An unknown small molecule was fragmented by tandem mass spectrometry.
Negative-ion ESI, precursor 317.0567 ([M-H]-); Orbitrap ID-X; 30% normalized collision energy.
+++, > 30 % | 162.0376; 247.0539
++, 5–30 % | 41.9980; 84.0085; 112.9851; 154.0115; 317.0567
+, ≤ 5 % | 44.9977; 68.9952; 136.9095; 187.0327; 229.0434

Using [M-H]-, the arithmetic 317.0567 + 1.0073 gives 318.0640 Da for M.
41 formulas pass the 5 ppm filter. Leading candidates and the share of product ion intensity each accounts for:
C10H11F5N2O4 +0.2 ppm, 91%
C8H14ClF3N6S -0.5 ppm, 90%
C11H10N8O2S -2.4 ppm, 91%
C13H13F3N2O2S -3.2 ppm, 99%
C7H13ClF2N6O4 -4.7 ppm, 96%
Note: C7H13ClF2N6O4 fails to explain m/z 68.9952, but C13H13F3N2O2S accounts for it as CF3-.
Assigned: C13H13F3N2O2S; ppm error -3.2; rings + double bonds 7.
Consistent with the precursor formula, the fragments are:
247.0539 C12H11N2O2S-, loss of CHF3
229.0434 C12H9N2OS-, loss of CH3F3O
84.0085 C3H2NO2-, loss of C10H10F3NS
68.9952 CF3-, loss of C12H12N2O2S
41.9980 CNO-, loss of C12H12F3NOS; cyanate
Which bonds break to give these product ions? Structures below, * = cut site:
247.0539 *C(O)CNC(=O)c1c[nH]cc1-c1ccc(C)s1
229.0434 *C(*)CNC(=O)c1c[nH]cc1-c1ccc(C)s1
84.0085 *C(=O)NCC(*)O
68.9952 *C(F)(F)F
The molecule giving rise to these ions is Cc1ccc(-c2c[nH]cc2C(=O)NCC(O)C(F)(F)F)s1 (C13H13F3N2O2S).
